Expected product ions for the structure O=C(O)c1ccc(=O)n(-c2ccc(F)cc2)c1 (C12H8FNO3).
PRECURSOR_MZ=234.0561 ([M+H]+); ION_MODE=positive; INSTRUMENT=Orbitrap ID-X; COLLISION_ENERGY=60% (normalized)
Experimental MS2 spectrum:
INTENSE (30-100%): 51.0229	75.0228 [C6H3+]	78.0337 [C5H4N+]	113.0396	122.0399	133.0447	140.0341 [C6H6NO3+]
MODERATE (5-30%): 56.0494	95.0126	95.0290 [C6H4F+]	96.0443 [C5H6NO+]	112.0392 [C5H6NO2+]	115.0541	140.0489 [C10H6N+]	141.0572 [C10H7N+]	148.0556	160.0555 [C10H7FN+]	188.0506 [C11H7FNO+]	234.0558 [C12H9FNO3+]
